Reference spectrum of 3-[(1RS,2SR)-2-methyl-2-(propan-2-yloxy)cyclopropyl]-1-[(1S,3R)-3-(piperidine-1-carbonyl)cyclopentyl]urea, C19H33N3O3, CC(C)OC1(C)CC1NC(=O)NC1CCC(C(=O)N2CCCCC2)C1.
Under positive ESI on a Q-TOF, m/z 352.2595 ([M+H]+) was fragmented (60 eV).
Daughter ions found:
#mass	Height
180.1390	27
152.1439	5
112.0763	100
95.0499	6
86.0964	14
84.0808	9
71.0492	12
70.0654	3
69.0700	33
67.0545	3
